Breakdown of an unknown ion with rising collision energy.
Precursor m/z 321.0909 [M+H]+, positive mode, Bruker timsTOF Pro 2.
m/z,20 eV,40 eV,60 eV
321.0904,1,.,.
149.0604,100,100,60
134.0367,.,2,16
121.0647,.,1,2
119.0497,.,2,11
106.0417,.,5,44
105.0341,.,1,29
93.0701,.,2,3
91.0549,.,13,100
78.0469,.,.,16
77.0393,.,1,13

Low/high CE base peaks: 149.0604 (C9H9O2+) / 91.0549 (C7H7+).
{"fragments": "149.0604 C9H9O2+; 134.0367 C8H6O2+; 119.0497 C8H7O+; 106.0417 C7H6O+; 105.0341 C7H5O+; 91.0549 C7H7+; 78.0469 C6H6+; 77.0393 C6H5+", "formula": "C15H16N2O4S", "smiles": "COc1cc(C)ccc1C(=O)NC(C)c1ncc(C(=O)O)s1"}
